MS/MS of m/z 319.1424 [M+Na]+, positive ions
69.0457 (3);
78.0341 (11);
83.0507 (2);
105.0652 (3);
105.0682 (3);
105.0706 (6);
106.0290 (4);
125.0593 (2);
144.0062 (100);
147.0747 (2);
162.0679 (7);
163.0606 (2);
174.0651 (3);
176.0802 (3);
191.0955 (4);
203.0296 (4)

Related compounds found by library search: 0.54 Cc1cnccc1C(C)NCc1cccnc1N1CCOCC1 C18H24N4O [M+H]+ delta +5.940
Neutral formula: C18H20N2O2
Major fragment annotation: 191.0955 C11H13NO2+, 144.0062 C6H3NNaO2+, 106.0290 C6H4NO+, 105.0706 C8H9+, 78.0341 C5H4N+
How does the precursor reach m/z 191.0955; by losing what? C7H7NNa
Functional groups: amide; benzene ring; pyridine; pyrrolidine
Propose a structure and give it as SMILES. O=C(c1cccnc1O)N1CCCC1CCc1ccccc1
MS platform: Bruker timsTOF Pro 2
CE: 40 eV
Collision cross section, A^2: 170.3
